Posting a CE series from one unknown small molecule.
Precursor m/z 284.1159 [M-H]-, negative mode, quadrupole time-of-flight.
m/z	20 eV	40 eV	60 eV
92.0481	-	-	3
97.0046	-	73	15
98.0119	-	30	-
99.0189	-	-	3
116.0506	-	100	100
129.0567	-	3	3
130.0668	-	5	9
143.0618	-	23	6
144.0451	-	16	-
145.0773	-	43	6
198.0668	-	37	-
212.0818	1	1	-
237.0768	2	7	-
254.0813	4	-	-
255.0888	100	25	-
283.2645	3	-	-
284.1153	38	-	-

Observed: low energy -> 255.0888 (C13H11N4O2-) base peak; high energy -> 116.0506 (C8H6N-) base peak.
Question: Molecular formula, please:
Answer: C14H15N5O2
Question: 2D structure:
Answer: O=C1NCC(C(=O)NCc2ccccc2-n2cccn2)N1
